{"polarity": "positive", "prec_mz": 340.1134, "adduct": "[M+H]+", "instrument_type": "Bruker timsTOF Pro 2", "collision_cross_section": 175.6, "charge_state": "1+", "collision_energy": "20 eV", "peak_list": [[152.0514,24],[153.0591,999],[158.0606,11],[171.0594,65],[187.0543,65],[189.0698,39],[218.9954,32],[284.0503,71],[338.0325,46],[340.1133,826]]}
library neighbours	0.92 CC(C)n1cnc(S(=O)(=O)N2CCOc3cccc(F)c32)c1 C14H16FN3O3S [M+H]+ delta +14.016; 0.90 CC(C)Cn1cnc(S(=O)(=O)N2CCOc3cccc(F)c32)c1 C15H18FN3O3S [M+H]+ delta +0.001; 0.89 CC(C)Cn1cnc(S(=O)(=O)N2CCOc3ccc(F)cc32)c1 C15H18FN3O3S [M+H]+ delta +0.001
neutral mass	339.1053
formula	C15H18FN3O3S
fragments	284.0503 C11H11FN3O3S+
name	4-{[1-(butan-2-yl)-1H-imidazol-4-yl]sulfonyl}-5-fluoro-3,4-dihydro-2H-1,4-benzoxazine
smiles	CCC(C)n1cnc(S(=O)(=O)N2CCOc3cccc(F)c32)c1
